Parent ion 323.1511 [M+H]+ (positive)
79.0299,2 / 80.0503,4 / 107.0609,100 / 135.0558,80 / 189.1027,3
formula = C18H18N4O2
fragments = 189.1027 C11H13N2O+, 135.0558 C7H7N2O+, 107.0609 C6H7N2+
smiles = Cc1coc(-c2cc(NC(=O)CCc3ccncn3)ccc2C)n1
instrument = Bruker timsTOF Pro 2
collision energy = 40 eV
ccs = 182.9
